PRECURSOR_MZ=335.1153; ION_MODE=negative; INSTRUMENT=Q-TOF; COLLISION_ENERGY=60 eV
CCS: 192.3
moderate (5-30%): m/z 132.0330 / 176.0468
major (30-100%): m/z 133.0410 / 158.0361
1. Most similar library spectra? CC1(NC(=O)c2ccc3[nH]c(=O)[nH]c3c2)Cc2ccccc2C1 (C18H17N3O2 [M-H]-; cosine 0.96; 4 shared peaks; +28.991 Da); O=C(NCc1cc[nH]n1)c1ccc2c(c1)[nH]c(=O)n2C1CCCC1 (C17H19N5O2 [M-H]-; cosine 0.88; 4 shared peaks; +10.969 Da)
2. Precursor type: [M-H]-
3. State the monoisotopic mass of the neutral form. 336.1222
4. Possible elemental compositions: C18H16N4O3 (+1.0 ppm), C15H25FO3S2 (-1.0 ppm), C16H21N2O4P (-3.9 ppm), C14H24O7S (-5.1 ppm), C9H19F3N4O6 (-9.2 ppm); 69 CHNOPSFCl formulas within 10 ppm
5. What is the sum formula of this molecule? C18H16N4O3
6. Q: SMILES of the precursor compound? C1C(=O)N(c2ccccc2)CC1NC(=O)c1ccc2[nH]c(=O)[nH]c2c1
